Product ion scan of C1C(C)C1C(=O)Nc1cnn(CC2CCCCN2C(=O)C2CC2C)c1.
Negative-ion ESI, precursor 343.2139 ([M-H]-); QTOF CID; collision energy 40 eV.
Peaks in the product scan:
(343.2140, 75); (261.1720, 10); (176.0827, 29); (164.0822, 64); (163.0749, 100); (108.0208, 62); (98.0612, 32); (81.0342, 26)
Ion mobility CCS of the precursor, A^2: 193.9
